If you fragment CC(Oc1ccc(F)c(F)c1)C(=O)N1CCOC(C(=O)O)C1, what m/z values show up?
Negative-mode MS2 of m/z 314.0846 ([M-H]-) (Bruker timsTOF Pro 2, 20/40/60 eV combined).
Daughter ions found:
89.0041 → 11; 113.0212 → 6; 129.0160 → 100; 130.0511 → 11; 154.0477 → 45
198.0738 → 7; 226.0690 → 16; 314.0852 → 84
Collision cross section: 166.5
